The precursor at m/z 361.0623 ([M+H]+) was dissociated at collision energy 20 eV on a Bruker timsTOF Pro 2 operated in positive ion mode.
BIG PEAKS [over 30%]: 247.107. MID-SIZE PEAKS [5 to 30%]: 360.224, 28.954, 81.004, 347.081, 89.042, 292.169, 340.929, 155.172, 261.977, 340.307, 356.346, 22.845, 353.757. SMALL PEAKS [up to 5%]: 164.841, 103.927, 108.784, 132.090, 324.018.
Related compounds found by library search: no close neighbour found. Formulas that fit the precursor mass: C14H17ClN2O5S (+1.0 ppm), C9H18Cl2N6O3S (+3.4 ppm), C12H13F5N2O3S (-4.7 ppm), C20H12ClF3O (+6.0 ppm), C8H15ClF2N8S2 (+9.0 ppm); 155 CHNOPSFCl formulas within 10 ppm. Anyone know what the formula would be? C14H17ClN2O5S. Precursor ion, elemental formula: C14H18ClN2O5S+. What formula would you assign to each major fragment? 247.107 C13H15N2O3+. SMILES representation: CS(=O)(=O)N1CCC(C(=O)Nc2ccc(Cl)c(C(=O)O)c2)CC1.
